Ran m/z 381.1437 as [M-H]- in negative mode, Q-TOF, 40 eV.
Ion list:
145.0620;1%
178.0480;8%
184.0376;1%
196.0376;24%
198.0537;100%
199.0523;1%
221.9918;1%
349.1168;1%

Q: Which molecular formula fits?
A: C19H21F3N2O3
Q: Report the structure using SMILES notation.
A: Cn1c(C(=O)N2CCCCC2CCC(=O)O)cc2cc(C(F)(F)F)ccc21
